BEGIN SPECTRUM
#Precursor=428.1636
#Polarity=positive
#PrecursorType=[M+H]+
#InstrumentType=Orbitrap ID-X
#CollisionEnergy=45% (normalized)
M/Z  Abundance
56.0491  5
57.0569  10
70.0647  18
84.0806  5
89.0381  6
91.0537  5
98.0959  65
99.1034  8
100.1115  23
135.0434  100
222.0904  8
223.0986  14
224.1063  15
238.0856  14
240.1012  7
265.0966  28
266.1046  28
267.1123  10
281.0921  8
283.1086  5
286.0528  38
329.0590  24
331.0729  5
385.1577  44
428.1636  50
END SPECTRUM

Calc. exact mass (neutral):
427.1566
Annotated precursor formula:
C22H26N3O4S+
Which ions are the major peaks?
329.0590 C16H13N2O4S+, 266.1046 C16H14N2O2+, 265.0966 C16H13N2O2+, 100.1115 C6H14N+, 98.0959 C6H12N+
m/z 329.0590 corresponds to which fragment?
C16H13N2O4S+
Loss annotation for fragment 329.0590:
C6H13N
State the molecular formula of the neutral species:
C22H25N3O4S
Anyone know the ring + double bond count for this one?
12
Substructure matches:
methoxy, sulfonamide, benzene ring
Library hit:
1-{5-[5-(4-METHOXYPHENYL)-1,3,4-OXADIAZOL-2-YL]-2-METHYLBENZENESULFONYL}AZEPANE
Proposed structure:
COc1ccc(-c2nnc(-c3ccc(C)c(S(=O)(=O)N4CCCCCC4)c3)o2)cc1
